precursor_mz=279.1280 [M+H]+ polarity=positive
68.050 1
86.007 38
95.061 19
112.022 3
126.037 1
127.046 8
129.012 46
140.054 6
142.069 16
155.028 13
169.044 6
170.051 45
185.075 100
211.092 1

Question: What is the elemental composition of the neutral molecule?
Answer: C13H18N4OS
Question: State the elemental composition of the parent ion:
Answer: C13H19N4OS+
Question: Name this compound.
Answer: 2-tert-butyl-N-[1-(1H-pyrazol-4-yl)ethyl]-1,3-thiazole-5-carboxamide
Question: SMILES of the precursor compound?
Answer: c1(C(=O)NC(C)c2cn[nH]c2)cnc(C(C)(C)C)s1
Question: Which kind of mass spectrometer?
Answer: Bruker timsTOF Pro 2
Question: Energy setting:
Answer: 40 eV
Question: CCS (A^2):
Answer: 173.8
